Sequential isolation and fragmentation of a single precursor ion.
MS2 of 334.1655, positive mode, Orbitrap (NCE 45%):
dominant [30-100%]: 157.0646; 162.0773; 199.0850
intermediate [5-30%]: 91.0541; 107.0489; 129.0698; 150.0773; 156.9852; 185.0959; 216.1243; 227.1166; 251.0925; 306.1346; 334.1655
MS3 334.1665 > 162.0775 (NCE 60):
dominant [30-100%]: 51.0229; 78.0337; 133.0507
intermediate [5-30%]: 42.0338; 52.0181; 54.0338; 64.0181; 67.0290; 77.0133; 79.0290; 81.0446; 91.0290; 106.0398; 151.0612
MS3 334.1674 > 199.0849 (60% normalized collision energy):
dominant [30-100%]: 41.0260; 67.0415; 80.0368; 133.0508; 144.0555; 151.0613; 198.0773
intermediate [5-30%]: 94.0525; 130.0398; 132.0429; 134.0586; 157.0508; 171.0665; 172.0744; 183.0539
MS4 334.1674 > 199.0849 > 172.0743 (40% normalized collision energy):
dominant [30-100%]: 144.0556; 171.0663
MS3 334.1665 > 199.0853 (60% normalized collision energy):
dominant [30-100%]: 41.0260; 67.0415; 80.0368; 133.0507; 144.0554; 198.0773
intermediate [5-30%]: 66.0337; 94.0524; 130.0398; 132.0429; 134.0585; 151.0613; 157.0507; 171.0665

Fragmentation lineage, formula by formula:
C19H20N5O+ -(C12H12O)-> C7H8N5+
C19H20N5O+ -(C9H11O)-> C10H9N5+ -(CHN)-> C9H8N4+
{"adduct": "[M+H]+", "formula": "C19H19N5O", "smiles": "Cn1ncc2c(N3CCCC4(C=Cc5ccccc5O4)C3)ncnc21"}
